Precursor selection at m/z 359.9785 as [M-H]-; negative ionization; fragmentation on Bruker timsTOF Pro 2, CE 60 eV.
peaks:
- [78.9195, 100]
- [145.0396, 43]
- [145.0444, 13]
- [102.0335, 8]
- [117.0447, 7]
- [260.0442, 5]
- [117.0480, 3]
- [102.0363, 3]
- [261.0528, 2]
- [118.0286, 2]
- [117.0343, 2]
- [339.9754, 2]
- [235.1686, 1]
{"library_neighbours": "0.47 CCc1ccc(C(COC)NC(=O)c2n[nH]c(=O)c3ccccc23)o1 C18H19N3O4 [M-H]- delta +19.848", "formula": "C15H9BrFN3O2", "precursor_ion": "C15H8BrFN3O2-", "smiles": "O=C(Nc1ccc(Br)cc1F)c1n[nH]c(=O)c2ccccc12"}
